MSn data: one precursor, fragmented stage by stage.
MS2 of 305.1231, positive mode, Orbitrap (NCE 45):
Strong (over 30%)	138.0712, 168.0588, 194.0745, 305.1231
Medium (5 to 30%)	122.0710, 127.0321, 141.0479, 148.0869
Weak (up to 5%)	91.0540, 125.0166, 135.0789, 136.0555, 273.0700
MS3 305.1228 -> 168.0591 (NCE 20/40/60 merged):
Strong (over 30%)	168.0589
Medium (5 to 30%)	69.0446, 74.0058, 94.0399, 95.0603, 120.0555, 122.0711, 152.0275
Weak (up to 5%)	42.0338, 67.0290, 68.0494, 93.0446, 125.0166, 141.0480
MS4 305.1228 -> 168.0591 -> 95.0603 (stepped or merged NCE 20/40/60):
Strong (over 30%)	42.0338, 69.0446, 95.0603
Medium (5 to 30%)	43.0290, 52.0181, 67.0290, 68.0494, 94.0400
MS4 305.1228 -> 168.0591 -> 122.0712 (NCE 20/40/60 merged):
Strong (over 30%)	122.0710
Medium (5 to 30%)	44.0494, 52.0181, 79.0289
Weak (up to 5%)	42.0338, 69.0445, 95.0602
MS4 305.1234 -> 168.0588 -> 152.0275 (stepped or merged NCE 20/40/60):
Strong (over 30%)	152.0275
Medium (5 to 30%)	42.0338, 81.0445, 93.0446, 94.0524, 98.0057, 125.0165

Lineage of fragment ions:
C15H18FN4S+ -(C8H8FN)-> C7H10N3S+ -(CH2S)-> C6H8N3+
C15H18FN4S+ -(C8H8FN)-> C7H10N3S+ -(CH4)-> C6H6N3S+
Which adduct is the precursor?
[M+H]+
What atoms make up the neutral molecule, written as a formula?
C15H17FN4S
Which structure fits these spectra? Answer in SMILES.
c1cnc(SC)nc1N1CCN(c2ccccc2F)CC1
